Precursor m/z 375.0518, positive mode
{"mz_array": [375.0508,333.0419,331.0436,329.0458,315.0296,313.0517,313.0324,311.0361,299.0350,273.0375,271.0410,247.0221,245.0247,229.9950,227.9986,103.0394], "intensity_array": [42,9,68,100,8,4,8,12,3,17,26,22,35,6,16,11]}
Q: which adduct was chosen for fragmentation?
[M+H]+
Formula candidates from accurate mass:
C15H16Cl2N2O5 (+2.4 ppm), C13H11N8O2PS (-4.8 ppm), C9H18F3O8PS (+8.9 ppm), C12H10N10OS2 (-9.4 ppm); 180 CHNOPSFCl formulas within 10 ppm
Anyone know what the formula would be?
C15H16Cl2N2O5
Peak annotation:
329.0458 C14H15Cl2N2O3+, 271.0410 C12H13Cl2N2O+, 245.0247 C10H11Cl2N2O+
What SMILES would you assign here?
COC(C)(C(=O)O)C(=O)NC1CCN(c2ccc(Cl)c(Cl)c2)C1=O
Proper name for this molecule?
2-{[1-(3,4-dichlorophenyl)-2-oxopyrrolidin-3-yl]carbamoyl}-2-methoxy-2-methylacetic acid
Instrument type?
Bruker timsTOF Pro 2
CE:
20 eV
Collision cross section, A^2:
188.2
